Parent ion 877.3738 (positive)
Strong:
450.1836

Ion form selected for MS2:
[2M+Na]+
Write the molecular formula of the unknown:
C23H29N3O3S
Looking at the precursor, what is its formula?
C46H58N6NaO6S2+
Which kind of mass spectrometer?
Bruker timsTOF Pro 2
Which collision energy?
stepped 20/40/60 eV
Collision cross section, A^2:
286.1
